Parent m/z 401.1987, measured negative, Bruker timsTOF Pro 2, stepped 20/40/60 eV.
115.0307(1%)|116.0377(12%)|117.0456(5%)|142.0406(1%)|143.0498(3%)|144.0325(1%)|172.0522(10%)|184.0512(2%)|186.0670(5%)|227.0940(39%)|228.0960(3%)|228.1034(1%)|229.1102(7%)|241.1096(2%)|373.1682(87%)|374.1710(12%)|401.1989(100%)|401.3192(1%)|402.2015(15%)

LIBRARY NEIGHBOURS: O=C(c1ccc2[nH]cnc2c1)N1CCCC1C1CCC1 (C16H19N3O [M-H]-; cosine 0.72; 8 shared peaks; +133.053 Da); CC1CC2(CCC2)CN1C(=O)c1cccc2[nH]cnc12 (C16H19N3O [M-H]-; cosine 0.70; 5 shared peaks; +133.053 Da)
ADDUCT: [M-H]-
CANDIDATE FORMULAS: C11H25F3N10O3 (-0.9 ppm), C24H26N4O2 (+1.0 ppm), C16H31ClN8S (-5.3 ppm), C12H23F5N10 (+8.1 ppm); 91 CHNOPSFCl formulas within 10 ppm
FORMULA: C24H26N4O2
SMILES: Cc1ccccc1C1(C(=O)N2CCN(C(=O)c3ccc4[nH]cnc4c3)CC2)CCC1
